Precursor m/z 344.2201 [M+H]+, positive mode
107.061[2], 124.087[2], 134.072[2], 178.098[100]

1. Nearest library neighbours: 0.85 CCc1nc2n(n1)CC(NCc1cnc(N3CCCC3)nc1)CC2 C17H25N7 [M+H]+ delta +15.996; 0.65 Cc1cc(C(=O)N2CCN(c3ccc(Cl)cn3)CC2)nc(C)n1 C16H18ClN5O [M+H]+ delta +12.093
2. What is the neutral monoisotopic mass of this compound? 343.2121
3. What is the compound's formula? C17H25N7O
4. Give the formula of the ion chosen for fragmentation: C17H26N7O+
5. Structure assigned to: 2-ethyl-N-{[2-(morpholin-4-yl)pyrimidin-5-yl]methyl}-5H,6H,7H,8H-[1,2,4]triazolo[1,5-a]pyridin-6-amine
6. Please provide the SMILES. CCc1nc2n(n1)CC(NCc1cnc(N3CCOCC3)nc1)CC2
7. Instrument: Bruker timsTOF Pro 2
8. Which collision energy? 40 eV
9. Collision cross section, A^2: 183.9
